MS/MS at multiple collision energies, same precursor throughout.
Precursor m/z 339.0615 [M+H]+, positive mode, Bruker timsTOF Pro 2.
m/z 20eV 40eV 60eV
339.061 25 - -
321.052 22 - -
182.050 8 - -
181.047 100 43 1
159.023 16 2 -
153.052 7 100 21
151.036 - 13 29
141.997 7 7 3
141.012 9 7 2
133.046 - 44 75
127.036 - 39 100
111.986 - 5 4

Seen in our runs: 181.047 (C10H7F2O+) tops the low-energy scan, 127.036 (C7H5F2+) tops the high-energy scan.
Question: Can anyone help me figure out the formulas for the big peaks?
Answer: 321.052 C15H11F2N2O2S+, 181.047 C10H7F2O+, 153.052 C9H7F2+, 151.036 C9H5F2+, 127.036 C7H5F2+
Question: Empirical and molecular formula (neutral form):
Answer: C15H12F2N2O3S
Question: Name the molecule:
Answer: 2-({[2-(2,5-difluorophenyl)cyclopropyl]formamido}methyl)-1,3-thiazole-4-carboxylic acid
Question: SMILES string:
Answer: O=C(O)c1csc(CNC(=O)C2CC2c2cc(F)ccc2F)n1
